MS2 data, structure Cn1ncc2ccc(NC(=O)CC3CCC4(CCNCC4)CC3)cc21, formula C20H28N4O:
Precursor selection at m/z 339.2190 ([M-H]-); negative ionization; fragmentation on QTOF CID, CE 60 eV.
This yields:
Dominant [> 30 %]: 131.0492 / 146.0725
Intermediate [5–30 %]: 158.0361
CCS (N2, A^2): 196.6
